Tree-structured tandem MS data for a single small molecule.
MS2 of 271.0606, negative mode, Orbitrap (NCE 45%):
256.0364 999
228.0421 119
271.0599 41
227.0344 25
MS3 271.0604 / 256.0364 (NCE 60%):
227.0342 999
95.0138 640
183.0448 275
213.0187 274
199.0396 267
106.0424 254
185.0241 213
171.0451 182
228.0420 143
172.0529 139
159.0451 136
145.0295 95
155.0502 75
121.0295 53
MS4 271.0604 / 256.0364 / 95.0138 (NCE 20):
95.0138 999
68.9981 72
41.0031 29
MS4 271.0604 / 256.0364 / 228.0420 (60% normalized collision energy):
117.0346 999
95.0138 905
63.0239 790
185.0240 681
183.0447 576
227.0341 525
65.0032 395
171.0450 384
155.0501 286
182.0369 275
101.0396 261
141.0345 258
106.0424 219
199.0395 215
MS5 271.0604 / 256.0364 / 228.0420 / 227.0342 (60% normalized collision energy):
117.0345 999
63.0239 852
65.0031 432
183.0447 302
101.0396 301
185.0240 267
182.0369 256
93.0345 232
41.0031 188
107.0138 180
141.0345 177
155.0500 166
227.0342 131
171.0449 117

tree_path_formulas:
C15H11O5-, minus CH3 gives C14H8O5-, minus CO gives C13H8O4-, minus H gives C13H7O4-
1. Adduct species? [M-H]-
2. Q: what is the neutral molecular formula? C15H12O5
3. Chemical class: Benzopyrans / 1-benzopyrans
4. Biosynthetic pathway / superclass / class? Polyketides / Xanthones / Methyl xanthones
5. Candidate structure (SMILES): COc1cc(O)c2c(=O)c3c(C)cc(O)cc3oc2c1
6. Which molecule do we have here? Griseoxanthone C
7. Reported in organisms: Penicillium griseofulvum, Penicillium concentricum, Penicillium canescens
